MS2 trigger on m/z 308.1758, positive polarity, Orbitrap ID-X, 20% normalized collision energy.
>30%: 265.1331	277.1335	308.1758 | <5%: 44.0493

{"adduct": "[M+H]+", "formula": "C19H21N3O", "fragments": "277.1335 C18H17N2O+; 265.1331 C17H17N2O+", "class": "Organoheterocyclic compounds / Benzazepines", "smiles": "CN1CCC(=C2c3ccccc3CCn3c(C=O)cnc32)CC1", "name": "Alcaftadine"}
